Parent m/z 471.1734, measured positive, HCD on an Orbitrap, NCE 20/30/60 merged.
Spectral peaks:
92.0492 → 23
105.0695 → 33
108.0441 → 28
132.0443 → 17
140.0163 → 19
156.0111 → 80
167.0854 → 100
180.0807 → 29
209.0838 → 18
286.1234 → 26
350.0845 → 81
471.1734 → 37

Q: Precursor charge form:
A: [M+H]+
Q: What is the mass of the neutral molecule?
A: 470.1664
Q: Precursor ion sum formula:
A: C28H27N2O3S+
Q: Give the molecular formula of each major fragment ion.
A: 350.0845 C20H16NO3S+; 180.0807 C13H10N+; 167.0854 C13H11+; 156.0111 C6H6NO2S+; 105.0695 C8H9+
Q: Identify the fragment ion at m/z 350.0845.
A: C20H16NO3S+
Q: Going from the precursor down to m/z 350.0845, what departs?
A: C8H11N
Q: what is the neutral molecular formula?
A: C28H26N2O3S
Q: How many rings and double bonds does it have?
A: 17
Q: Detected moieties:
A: amide, sulfonamide, benzene ring
Q: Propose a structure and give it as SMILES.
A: O=C(Nc1ccc(S(=O)(=O)NCCc2ccccc2)cc1)C(c1ccccc1)c1ccccc1
